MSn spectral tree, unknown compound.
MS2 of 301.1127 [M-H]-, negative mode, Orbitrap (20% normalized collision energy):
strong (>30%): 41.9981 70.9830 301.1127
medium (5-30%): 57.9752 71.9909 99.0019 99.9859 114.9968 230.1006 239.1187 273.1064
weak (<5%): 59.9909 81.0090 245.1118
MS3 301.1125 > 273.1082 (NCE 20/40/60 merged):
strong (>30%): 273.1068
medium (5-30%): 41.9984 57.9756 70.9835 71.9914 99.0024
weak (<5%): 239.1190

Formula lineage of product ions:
C15H17N4OS- -(N2)-> C15H17N2OS-
{"formula": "C15H18N4OS", "smiles": "N1(C(=O)Nc2cnns2)CCCC1c1cc(C)ccc1C", "name": "2-(2,5-dimethylphenyl)-N-(1,2,3-thiadiazol-5-yl)pyrrolidine-1-carboxamide"}
